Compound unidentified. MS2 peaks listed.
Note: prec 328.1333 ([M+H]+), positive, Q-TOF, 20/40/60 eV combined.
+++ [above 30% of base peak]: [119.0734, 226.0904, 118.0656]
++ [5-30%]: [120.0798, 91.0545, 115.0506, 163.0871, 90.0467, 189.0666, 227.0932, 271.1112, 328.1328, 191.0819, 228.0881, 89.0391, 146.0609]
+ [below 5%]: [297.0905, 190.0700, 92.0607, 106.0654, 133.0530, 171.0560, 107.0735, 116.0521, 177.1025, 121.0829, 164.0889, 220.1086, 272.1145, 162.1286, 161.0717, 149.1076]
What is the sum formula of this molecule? C14H21N3O4S
Structure, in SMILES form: CNC(=O)NC(=O)CNc1cccc(CS(=O)(=O)C(C)C)c1
